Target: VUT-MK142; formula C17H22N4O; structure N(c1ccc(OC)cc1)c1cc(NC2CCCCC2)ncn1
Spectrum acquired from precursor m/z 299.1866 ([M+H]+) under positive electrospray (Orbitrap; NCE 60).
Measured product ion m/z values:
45.0446 / 42.3
55.0541 / 32.9
83.0853 / 4.1
108.0568 / 3.6
146.0599 / 5.6
149.0708 / 4.2
173.0710 / 100.0
174.0903 / 3.5
190.0976 / 5.3
202.0851 / 8.9
217.1088 / 35.3
